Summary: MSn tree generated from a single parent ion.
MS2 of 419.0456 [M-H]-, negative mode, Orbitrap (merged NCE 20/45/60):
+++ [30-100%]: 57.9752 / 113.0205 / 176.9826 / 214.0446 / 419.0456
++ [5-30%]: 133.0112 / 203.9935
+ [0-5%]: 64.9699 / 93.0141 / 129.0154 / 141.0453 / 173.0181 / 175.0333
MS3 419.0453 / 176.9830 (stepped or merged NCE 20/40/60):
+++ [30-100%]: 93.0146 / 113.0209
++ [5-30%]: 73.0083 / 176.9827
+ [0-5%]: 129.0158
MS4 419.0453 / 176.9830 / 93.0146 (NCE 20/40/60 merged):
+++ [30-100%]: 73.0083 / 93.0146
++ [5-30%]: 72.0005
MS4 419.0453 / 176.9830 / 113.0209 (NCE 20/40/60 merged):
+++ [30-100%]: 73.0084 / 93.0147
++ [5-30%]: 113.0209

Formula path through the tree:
C18H13F2N4O2S2-, minus C12H10N4S gives C6H3F2O2S-, minus FHO2S gives C6H2F-
C18H13F2N4O2S2-, minus C12H10N4S gives C6H3F2O2S-, minus O2S gives C6H3F2-
- Write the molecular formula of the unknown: C18H14F2N4O2S2
- Structural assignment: Cc1nn2c(CNS(=O)(=O)c3cc(F)cc(F)c3)c(-c3ccccc3)nc2s1
- What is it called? 3,5-DIFLUORO-N-({2-METHYL-6-PHENYLIMIDAZO[2,1-B][1,3,4]THIADIAZOL-5-YL}METHYL)BENZENE-1-SULFONAMIDE
